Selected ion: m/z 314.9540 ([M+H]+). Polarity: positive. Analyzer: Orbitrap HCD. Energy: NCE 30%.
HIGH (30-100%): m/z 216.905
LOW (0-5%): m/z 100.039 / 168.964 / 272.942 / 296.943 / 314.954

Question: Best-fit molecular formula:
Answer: C11H8BrClN2O2
Question: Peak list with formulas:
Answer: 296.943 C11H7BrClN2O+, 272.942 C9H7BrClN2O+, 216.905 C7H3BrClO+
Question: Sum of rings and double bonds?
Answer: 8
Question: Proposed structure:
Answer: Cc1cc(NC(=O)c2cc(Br)ccc2Cl)no1
Question: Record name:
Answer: 5-bromo-2-chloro-N-(5-methyl-3-isoxazolyl)benzamide
